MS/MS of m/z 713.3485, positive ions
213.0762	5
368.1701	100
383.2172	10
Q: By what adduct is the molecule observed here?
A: [2M+Na]+
Q: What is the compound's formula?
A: C17H23N5O3
Q: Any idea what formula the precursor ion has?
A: C34H46N10NaO6+
Q: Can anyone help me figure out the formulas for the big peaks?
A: 368.1701 C17H23N5NaO3+
Q: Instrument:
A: Bruker timsTOF Pro 2
Q: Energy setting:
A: stepped 20/40/60 eV
Q: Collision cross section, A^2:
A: 260.4
